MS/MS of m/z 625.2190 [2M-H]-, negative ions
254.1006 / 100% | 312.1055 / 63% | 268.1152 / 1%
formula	C15H17F2NO4
fragments	312.1055 C15H16F2NO4-
smiles	O=C(O)COc1ccc(C(=O)N2CCC(C(F)F)CC2)cc1
name	2-{4-[4-(difluoromethyl)piperidine-1-carbonyl]phenoxy}acetic acid
instrument	Bruker timsTOF Pro 2
collision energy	20/40/60 eV combined
ccs	234.9
